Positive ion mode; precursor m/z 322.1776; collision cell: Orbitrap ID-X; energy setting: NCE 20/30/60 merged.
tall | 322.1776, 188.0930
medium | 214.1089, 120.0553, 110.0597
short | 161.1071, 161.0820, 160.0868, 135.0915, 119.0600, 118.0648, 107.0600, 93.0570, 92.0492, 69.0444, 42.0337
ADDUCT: [M+H]+
CANDIDATE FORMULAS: C17H19N7 (+0.4 ppm), C16H29ClFNS (+3.1 ppm), C16H23F4NO (-3.9 ppm), C16H23N3O4 (+4.6 ppm); 12 CHNOPSFCl formulas within 5 ppm
FORMULA: C17H19N7
FRAGMENTS: 214.1089 C11H12N5+, 188.0930 C9H10N5+, 161.1071 C10H13N2+, 161.0820 C8H9N4+, 135.0915 C8H11N2+, 120.0553 C6H6N3+
SMILES: c1cnn(-c2ccc(N3CCN(Cc4ccccn4)CC3)nn2)c1
NAME: 3-(1H-pyrazol-1-yl)-6-{4-[(pyridin-2-yl)methyl]piperazin-1-yl}pyridazine
